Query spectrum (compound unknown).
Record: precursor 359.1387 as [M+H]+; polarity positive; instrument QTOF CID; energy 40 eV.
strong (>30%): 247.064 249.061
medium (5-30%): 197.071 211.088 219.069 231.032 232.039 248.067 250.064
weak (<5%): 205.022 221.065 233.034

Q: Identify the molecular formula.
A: C17H19ClN6O
Q: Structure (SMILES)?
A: CC(C)c1c(C(=O)NCc2cn(C)nn2)cnn1-c1ccc(Cl)cc1
